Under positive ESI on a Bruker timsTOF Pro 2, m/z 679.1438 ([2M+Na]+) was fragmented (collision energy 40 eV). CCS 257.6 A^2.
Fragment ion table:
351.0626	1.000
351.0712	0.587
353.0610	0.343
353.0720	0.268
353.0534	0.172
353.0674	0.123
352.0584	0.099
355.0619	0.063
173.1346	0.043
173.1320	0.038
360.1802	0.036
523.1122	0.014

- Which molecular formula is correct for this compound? C13H17ClN4O2S
- Output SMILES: CC(C)c1ccc(Cl)c(S(=O)(=O)NC(C)c2nc[nH]n2)c1
